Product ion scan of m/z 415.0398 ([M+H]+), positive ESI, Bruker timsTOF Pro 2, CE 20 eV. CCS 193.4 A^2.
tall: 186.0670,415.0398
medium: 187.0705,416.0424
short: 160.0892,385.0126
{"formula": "C18H15BrN4O3", "fragments": "186.0670 C10H8N3O+", "smiles": "COC(=O)c1cc(Br)ccc1NC(=O)c1cnn(-c2ccccn2)c1C"}
